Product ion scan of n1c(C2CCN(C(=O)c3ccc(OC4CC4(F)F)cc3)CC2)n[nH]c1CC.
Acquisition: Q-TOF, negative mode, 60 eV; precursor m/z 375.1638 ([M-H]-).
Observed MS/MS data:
92.026 -> I=14
119.050 -> I=4 C8H7O-
122.072 -> I=4 C6H8N3-
135.080 -> I=50
147.080 -> I=6
148.088 -> I=7 C8H10N3-
150.104 -> I=100 C8H12N3-
159.032 -> I=3
160.040 -> I=3 C9H6NO2-
162.056 -> I=5 C9H8NO2-
162.103 -> I=24 C9H12N3-
174.056 -> I=12 C10H8NO2-
177.115 -> I=6 C9H13N4-
179.130 -> I=17 C9H15N4-
188.072 -> I=3 C11H10NO2-
325.167 -> I=4 C18H21N4O2-
CCS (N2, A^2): 203.0
